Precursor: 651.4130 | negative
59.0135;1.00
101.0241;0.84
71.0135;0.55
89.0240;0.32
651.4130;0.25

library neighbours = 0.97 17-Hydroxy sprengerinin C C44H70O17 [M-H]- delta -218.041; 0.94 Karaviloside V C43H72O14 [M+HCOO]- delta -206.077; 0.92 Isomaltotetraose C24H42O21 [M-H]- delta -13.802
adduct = [M-H]-
formula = C36H60O10
fragments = 101.0241 C4H5O3-; 89.0240 C3H5O3-; 71.0135 C3H3O2-; 59.0135 C2H3O2-
diagnostic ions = 59.0135 = acetate or sugar cross-ring ion
rdbe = 7
np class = Terpenoids > Triterpenoids
groups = carboxylic acid; alcohol; glycoside; steroid-type tetracycle
name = Fumihopaside A
smiles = CC(O)(C(=O)O)C1CCC2(C)C1CCC1(C)C2CCC2C3(C)CCC(O)C(C)(COC4OC(CO)C(O)C(O)C4O)C3CCC21C
reported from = Aspergillus fumigatus
instrument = Orbitrap ID-X
collision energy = stepped or merged NCE 20/60
